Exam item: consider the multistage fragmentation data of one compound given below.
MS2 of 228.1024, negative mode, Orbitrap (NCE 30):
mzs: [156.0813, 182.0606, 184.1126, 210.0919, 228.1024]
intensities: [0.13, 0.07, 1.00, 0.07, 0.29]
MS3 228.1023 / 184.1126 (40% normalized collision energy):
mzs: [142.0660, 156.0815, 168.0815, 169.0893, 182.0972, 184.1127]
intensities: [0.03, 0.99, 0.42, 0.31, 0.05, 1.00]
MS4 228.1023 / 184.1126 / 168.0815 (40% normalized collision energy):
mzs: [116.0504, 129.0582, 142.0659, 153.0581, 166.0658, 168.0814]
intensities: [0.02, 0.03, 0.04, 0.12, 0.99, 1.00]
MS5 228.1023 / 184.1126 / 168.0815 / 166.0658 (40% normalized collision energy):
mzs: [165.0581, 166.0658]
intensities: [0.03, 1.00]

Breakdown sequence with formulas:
C14H14NO2-, minus CO2 gives C13H14N-, minus CH4 gives C12H10N-, minus H2 gives C12H8N-
Q: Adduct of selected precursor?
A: [M-H]-
Q: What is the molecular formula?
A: C14H15NO2
Q: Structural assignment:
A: C1(CC(=O)O)CCCc2c1[nH]c1ccccc21
Q: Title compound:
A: 2-(2,3,4,9-tetrahydro-1H-carbazol-1-yl)acetic acid
